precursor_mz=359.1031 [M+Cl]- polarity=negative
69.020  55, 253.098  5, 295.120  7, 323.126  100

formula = C16H16N6O2
fragments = 323.126 C16H15N6O2-; 253.098 C15H13N2O2-; 69.020 CHN4-
smiles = n1cn(C(Cc2ccccc2)C(=O)Nc2cccnc2OC)nn1
instrument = Orbitrap ID-X
collision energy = 15% (normalized)
